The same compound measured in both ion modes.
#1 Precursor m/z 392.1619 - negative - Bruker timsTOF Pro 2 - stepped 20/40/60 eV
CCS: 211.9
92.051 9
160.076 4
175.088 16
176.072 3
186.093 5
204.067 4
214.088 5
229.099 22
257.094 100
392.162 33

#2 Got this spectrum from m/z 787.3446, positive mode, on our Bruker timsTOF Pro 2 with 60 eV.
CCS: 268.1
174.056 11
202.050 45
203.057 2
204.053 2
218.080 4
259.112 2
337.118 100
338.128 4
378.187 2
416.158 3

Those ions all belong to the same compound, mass 393.1692 from 392.1619 as [M-H]-; 393.1687 from 787.3446 as [2M+H]+.
1. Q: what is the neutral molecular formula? C22H23N3O4
2. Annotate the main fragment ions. from the [2M+H]+ precursor, 337.118 C19H17N2O4+; 218.080 C12H12NO3+; 202.050 C11H8NO3+; 174.056 C10H8NO2+
3. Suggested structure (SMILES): COc1cccc(N2CC(C(=O)Nc3ccc(C(=O)NC4CC4)cc3)CC2=O)c1
